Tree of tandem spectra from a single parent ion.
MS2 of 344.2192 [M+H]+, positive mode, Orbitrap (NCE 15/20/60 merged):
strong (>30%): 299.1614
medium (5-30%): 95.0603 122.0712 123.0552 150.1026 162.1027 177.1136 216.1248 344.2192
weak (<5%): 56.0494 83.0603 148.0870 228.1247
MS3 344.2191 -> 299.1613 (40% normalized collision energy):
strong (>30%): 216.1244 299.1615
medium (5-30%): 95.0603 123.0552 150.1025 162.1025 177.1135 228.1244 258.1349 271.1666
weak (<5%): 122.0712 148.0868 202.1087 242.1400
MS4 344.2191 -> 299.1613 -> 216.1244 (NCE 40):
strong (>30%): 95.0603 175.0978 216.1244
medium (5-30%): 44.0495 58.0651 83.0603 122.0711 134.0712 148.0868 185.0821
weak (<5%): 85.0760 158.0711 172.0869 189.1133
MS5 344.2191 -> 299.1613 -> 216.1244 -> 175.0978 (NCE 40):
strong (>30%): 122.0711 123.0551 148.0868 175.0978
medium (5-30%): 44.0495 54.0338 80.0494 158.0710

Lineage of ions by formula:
C17H26N7O+ -(C2H7N)-> C15H19N6O+ -(C4H5NO)-> C11H14N5+ -(C2H3N)-> C9H11N4+
{"formula": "C17H25N7O", "smiles": "CN(C)C(C(=O)N1CCCC(c2ccnc(N)n2)C1)c1cncn1C"}
